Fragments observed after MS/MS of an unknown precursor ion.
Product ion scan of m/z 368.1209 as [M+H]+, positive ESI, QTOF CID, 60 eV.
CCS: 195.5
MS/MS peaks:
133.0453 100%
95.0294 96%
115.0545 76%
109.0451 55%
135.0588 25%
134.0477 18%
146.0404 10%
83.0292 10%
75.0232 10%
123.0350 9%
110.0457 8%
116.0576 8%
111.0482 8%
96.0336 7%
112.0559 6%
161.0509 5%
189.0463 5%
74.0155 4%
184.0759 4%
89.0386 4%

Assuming [M+H]+, subtracting the adduct gives 368.1209 - 1.0073 = 367.1136 Da for the neutral.
Mass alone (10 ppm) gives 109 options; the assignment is C20H15F2N3O2, error +1.1 ppm, RDBE 14.
Consistent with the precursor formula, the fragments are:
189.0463 C10H6FN2O+, loss of C10H10FNO
161.0509 C9H6FN2+, loss of C11H10FNO2
146.0404 C9H5FN+, loss of C11H11FN2O2
135.0588 C9H8F+, loss of C11H8FN3O2
133.0453 C9H6F+, loss of C11H10FN3O2
115.0545 C9H7+, loss of C11H9F2N3O2
109.0451 C7H6F+, loss of C13H10FN3O2; fluorobenzyl
95.0294 C6H4F+, loss of C14H12FN3O2
75.0232 C6H3+, loss of C14H13F2N3O2
Substructures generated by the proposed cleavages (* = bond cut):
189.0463 *c1ccc(=O)n(-c2ccc(F)cc2)n1
135.0588 *C1CC1c1cccc(F)c1
133.0453 *C1CC1c1cccc(F)c1
115.0545 *c1cccc(C2CC2*)c1
Conclusion: 1-(4-fluorophenyl)-N-[2-(3-fluorophenyl)cyclopropyl]-6-oxo-1,6-dihydropyridazine-3-carboxamide, C20H15F2N3O2, O=C(NC1CC1c1cccc(F)c1)c1ccc(=O)n(-c2ccc(F)cc2)n1.
